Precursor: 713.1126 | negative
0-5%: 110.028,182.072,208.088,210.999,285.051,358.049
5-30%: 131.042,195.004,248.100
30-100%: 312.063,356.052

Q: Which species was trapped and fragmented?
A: [2M-H]-
Q: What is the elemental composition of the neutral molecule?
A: C14H13F2N3O4S
Q: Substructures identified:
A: carboxylic acid; aniline nitrogen; sulfonamide; benzene ring; pyrazole
Q: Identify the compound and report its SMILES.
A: O=C(O)c1cccc2c1N(S(=O)(=O)c1cnn(CC(F)F)c1)CC2
Q: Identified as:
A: 1-{[1-(2,2-difluoroethyl)-1H-pyrazol-4-yl]sulfonyl}-2,3-dihydro-1H-indole-7-carboxylic acid
Q: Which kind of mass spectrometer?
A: Bruker timsTOF Pro 2
Q: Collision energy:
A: stepped 20/40/60 eV
Q: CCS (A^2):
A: 240.0
